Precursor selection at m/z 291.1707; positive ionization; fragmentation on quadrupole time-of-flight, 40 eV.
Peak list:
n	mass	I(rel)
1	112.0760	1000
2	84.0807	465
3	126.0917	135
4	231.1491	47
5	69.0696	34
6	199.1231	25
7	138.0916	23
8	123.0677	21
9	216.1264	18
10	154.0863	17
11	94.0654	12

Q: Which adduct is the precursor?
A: [M+H]+
Q: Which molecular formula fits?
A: C16H22N2O3
Q: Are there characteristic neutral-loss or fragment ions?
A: 84.0807 = tetrahydropyridinium (piperidine type)
Q: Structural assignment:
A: COc1ccc(C)cc1NC(=O)C1CCCN(C(C)=O)C1
